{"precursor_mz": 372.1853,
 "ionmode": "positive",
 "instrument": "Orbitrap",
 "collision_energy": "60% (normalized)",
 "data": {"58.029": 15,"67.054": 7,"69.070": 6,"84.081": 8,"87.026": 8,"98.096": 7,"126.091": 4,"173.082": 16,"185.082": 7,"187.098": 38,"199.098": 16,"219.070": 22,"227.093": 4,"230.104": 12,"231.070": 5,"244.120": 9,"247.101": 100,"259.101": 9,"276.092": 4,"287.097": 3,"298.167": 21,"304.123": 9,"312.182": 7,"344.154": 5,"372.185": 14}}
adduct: [M+H]+
formula: C19H25N5OS
groups: amide; aniline nitrogen; thioether; pyridine; imidazole
smiles: O=C(Cn1ccnc1-c1ccnc(N2CCSCC2)c1)NC1CCCC1
